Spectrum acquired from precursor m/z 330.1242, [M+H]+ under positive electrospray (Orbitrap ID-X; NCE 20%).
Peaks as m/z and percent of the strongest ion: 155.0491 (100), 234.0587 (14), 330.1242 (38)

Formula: C20H15N3O2
Rdbe: 15
Smiles: O=C(NCc1n[nH]c(=O)c2ccccc12)c1ccc2ccccc2c1
